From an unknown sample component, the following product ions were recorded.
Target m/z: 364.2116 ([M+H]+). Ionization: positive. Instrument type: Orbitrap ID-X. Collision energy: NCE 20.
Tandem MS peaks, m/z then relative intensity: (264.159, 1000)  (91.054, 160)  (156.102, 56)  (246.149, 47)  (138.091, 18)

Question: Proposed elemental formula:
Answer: C20H29NO5
Question: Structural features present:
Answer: ester; alcohol; carbamate; benzene ring; pyrrolidine
Question: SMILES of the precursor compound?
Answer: CC(C(=O)OCc1ccccc1)C(O)C1CCCN1C(=O)OC(C)(C)C
